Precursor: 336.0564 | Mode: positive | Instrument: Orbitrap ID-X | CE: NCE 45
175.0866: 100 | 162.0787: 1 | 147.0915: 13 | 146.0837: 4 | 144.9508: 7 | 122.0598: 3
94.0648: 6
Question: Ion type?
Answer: [M+H]+
Question: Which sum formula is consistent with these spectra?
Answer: C15H14ClN3O2S
Question: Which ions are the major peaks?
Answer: 175.0866 C10H11N2O+, 147.0915 C9H11N2+, 144.9508 C5H2ClOS+
Question: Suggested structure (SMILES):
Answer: Cn1cc(-c2ccco2)nc1CCNC(=O)c1ccc(Cl)s1
